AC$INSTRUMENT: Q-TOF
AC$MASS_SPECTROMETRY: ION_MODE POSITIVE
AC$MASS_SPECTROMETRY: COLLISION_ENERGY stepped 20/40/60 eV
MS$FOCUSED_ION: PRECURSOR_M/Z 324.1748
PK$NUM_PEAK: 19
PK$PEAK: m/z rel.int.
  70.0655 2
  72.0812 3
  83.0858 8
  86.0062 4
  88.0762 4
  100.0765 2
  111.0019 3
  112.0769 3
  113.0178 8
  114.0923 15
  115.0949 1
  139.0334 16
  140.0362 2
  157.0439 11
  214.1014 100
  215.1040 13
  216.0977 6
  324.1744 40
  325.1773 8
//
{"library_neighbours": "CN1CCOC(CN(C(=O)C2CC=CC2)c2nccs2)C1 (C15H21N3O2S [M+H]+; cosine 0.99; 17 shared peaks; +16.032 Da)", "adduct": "[M+H]+", "candidate_formulas": "C16H22F5N (+0.9 ppm), C13H26FN3O3S (-1.1 ppm), C16H25N3O2S (+2.4 ppm); 28 CHNOPSFCl formulas within 10 ppm", "formula": "C16H25N3O2S", "fragments": "214.1014 C9H16N3OS+, 139.0334 C6H7N2S+, 114.0923 C6H12NO+", "diagnostic_ions": "100.0765 = methylene-morpholinium", "smiles": "CN1CCOC(CN(C(=O)CC2CCCC2)c2nccs2)C1", "name": "2-cyclopentyl-N-[(4-methylmorpholin-2-yl)methyl]-N-(1,3-thiazol-2-yl)acetamide"}
